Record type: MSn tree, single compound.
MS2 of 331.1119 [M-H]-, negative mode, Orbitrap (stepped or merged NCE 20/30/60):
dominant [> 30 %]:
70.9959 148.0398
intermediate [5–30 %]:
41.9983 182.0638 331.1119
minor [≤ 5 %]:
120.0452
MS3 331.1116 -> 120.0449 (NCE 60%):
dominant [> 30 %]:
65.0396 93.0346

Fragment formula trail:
C17H19N2O3S- -(C10H13NO2S)-> C7H6NO-
Determine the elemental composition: C17H20N2O3S. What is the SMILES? Cc1nc(C2CCCOC2)sc1C(=O)NCc1cccc(O)c1.
